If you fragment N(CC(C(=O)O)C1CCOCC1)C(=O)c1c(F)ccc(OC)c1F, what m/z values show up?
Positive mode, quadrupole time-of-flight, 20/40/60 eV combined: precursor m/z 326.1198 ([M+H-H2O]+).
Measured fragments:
strong (>30%): 95.049 [C6H7O+] 139.075 [C8H11O2+] 171.026 [C8H5F2O2+]
medium (5-30%): 67.054 [C5H7+] 91.054 [C7H7+] 93.070 [C7H9+] 95.086 [C7H11+] 97.065 [C6H9O+] 143.030 [C7H5F2O+] 188.053 [C8H8F2NO2+]
weak (<5%): 77.039 [C6H5+] 81.071 [C6H9+]
CCS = 171.0
